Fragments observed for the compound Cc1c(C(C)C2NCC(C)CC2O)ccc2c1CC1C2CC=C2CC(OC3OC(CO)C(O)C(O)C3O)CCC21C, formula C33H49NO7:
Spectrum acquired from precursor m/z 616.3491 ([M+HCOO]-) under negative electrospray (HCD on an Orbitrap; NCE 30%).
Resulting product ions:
above 30% of base peak: 44.9976 [CHO2-]
5-30%: 59.0132 [C2H3O2-],71.0132 [C3H3O2-],89.0237,101.0238 [C4H5O3-]
